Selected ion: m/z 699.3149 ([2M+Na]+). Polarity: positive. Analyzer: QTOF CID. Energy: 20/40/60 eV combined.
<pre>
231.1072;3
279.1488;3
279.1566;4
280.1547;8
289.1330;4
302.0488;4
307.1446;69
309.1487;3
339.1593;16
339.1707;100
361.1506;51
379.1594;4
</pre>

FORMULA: C20H22N2O3
FRAGMENTS: 309.1487 C20H21O3+; 307.1446 C19H19N2O2+; 289.1330 C19H17N2O+
SMILES: COC(C)(C(=O)Nc1ccc2c(c1)CCCC(=O)N2)c1ccccc1
NAME: 2-methoxy-N-(2-oxo-2,3,4,5-tetrahydro-1H-1-benzazepin-7-yl)-2-phenylpropanamide
